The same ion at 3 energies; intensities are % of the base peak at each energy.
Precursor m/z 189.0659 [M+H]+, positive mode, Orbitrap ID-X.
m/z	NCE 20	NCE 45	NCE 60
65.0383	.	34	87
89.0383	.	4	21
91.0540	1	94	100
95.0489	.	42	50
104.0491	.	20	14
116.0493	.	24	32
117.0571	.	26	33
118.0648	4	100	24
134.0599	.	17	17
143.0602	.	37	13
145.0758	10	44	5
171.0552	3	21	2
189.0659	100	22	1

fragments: 171.0552 C10H7N2O+, 145.0758 C9H9N2+, 143.0602 C9H7N2+, 95.0489 C6H7O+, 89.0383 C7H5+
formula: C10H8N2O2
smiles: O=C(O)c1cccc(-n2cccn2)c1
name: 3-(1H-pyrazol-1-yl)benzoic acid
